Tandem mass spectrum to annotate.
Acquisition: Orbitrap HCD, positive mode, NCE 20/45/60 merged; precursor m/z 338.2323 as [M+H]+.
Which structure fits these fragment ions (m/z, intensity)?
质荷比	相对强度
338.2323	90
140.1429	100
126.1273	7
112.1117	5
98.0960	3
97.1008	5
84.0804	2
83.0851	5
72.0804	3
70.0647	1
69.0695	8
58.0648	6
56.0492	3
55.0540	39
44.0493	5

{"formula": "C19H31NO4", "groups": "methoxy, tertiary amine, benzene ring, piperidine", "smiles": "COc1cccc(OC)c1OCCOCCN1CC(C)CC(C)C1"}
